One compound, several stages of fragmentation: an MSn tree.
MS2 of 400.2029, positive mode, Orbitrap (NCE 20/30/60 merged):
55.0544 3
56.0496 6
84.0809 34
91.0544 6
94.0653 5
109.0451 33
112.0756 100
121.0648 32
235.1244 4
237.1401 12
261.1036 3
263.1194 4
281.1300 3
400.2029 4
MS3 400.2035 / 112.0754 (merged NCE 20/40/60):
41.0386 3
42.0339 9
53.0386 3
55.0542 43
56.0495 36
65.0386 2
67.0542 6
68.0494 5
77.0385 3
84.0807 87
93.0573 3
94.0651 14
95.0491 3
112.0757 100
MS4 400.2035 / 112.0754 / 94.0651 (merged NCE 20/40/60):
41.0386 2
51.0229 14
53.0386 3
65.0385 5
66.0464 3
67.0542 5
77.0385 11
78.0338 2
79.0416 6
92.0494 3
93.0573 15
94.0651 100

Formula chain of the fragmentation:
C22H27FN3O3+, minus C16H17FN2O2 gives C6H10NO+, minus H2O gives C6H8N+
- Which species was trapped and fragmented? [M+H]+
- Which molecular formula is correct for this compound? C22H26FN3O3
- Putative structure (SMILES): COc1cccc(CNC(=O)N2CCC(C(=O)NCc3ccc(F)cc3)CC2)c1
